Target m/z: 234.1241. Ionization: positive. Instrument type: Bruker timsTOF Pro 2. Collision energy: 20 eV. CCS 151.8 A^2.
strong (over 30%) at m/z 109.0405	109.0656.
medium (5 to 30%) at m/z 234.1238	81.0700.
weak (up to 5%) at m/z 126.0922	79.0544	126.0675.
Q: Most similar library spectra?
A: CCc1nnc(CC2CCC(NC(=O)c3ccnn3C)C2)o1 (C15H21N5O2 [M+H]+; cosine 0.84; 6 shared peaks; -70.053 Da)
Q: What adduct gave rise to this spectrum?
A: [M+H-CH3OH]+
Q: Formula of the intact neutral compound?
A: C13H19N3O3
Q: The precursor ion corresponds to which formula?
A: C12H16N3O2+
Q: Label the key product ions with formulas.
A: 109.0656 C7H9O+, 109.0405 C5H5N2O+, 81.0700 C6H9+
Q: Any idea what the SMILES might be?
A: COC(=O)C1CCCCC1NC(=O)c1cn[nH]c1C
